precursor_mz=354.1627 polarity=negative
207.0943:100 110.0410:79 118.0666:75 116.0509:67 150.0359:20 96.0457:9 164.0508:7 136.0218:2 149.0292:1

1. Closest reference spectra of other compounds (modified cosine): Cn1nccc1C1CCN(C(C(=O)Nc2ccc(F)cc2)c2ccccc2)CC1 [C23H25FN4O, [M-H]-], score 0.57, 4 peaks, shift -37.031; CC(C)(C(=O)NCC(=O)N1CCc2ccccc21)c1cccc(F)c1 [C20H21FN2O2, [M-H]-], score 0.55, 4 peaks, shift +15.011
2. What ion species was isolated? [M-H]-
3. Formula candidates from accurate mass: C20H22FN3O2 (+1.0 ppm), C10H20F3N9O2 (+2.2 ppm), C12H26FN5O4S (+2.9 ppm), C10H26ClN9OS (+8.5 ppm), C16H18FN9 (+8.6 ppm); 47 CHNOPSFCl formulas within 10 ppm
4. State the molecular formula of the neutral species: C20H22FN3O2
5. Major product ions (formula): 207.0943 C11H12FN2O-, 150.0359 C8H5FNO-, 118.0666 C8H8N-, 116.0509 C8H6N-, 110.0410 C6H5FN-
6. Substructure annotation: amide, tertiary amine, benzene ring, aryl fluoride
7. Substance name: 2-{[1-(2,3-dihydro-1H-indol-1-yl)-1-oxopropan-2-yl](methyl)amino}-N-(3-fluorophenyl)acetamide
8. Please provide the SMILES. CC(C(=O)N1CCc2ccccc21)N(C)CC(=O)Nc1cccc(F)c1
9. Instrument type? Bruker timsTOF Pro 2
10. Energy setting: 40 eV
11. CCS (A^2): 187.3
